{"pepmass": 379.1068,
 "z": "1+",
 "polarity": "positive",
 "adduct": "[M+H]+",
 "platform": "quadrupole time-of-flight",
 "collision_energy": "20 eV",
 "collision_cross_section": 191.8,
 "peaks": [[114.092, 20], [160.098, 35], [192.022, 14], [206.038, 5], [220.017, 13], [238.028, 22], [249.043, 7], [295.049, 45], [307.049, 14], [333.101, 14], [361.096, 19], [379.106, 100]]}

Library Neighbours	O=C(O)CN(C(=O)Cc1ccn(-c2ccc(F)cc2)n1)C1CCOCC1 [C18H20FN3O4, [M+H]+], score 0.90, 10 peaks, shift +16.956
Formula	C18H19ClN2O5
Precursor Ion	C18H20ClN2O5+
Fragments	361.096 C18H18ClN2O4+, 333.101 C17H18ClN2O3+, 307.049 C14H12ClN2O4+, 295.049 C13H12ClN2O4+, 220.017 C11H7ClNO2+, 192.022 C10H7ClNO+, 160.098 C7H14NO3+, 114.092 C6H12NO+
Smiles	O=C(O)CN(C(=O)Cc1coc(-c2ccc(Cl)cc2)n1)C1CCOCC1
